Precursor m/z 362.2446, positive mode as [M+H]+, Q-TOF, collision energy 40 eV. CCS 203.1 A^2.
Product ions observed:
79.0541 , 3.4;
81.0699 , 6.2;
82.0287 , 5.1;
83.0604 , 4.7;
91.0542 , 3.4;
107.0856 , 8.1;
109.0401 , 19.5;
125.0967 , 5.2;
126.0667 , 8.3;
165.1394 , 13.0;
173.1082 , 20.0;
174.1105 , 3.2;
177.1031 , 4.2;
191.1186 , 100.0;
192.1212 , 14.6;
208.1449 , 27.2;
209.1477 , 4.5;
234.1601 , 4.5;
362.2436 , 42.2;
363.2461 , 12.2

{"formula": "C20H31N3O3", "smiles": "Cn1cc(C(=O)NC2CCOC3(CCOCC3)C2)c(C2CCCCC2)n1"}
